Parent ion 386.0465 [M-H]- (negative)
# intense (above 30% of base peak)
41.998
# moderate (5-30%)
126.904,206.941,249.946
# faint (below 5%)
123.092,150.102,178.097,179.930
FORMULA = C13H18IN5O
SMILES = Cn1ncc(I)c1C(=O)NCc1cc(C(C)(C)C)n[nH]1
INSTRUMENT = Orbitrap ID-X
COLLISION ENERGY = NCE 30
